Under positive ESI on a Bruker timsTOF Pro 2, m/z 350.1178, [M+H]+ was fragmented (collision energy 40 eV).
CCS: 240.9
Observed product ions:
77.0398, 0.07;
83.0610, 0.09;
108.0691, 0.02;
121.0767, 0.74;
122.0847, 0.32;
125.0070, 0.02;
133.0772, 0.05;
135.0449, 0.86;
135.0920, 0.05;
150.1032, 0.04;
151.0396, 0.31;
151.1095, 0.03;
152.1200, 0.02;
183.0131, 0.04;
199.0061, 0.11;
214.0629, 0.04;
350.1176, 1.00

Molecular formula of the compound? C16H19N3O4S. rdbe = 9. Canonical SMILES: Cc1cc2c(cc1S(=O)(=O)NCC1CCn3ccnc3C1)OCO2.
